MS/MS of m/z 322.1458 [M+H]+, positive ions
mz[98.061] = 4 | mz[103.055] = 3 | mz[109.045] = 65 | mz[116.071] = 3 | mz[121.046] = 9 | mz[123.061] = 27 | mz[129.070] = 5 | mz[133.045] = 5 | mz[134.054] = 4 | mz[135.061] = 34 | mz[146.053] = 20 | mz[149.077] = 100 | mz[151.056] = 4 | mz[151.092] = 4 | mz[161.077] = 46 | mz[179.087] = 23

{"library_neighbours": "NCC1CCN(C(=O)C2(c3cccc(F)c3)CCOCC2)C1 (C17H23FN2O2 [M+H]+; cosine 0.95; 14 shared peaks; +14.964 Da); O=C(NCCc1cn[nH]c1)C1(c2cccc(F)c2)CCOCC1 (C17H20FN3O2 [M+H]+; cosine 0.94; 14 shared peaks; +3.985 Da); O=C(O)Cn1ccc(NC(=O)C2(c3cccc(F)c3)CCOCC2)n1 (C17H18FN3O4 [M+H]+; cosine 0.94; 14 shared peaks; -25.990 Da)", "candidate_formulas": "C17H20FNO4 (+2.8 ppm), C15H17F2N5O (-5.0 ppm), C14H24FNO4S (-7.7 ppm); 34 CHNOPSFCl formulas within 10 ppm", "formula": "C17H20FNO4", "groups": "carboxylic acid, amide, benzene ring, pyrrolidine, aryl fluoride", "smiles": "O=C(O)C1CCN(C(=O)C2(c3cccc(F)c3)CCOCC2)C1", "instrument": "Bruker timsTOF Pro 2", "collision_energy": "40 eV", "ccs": "166.3"}
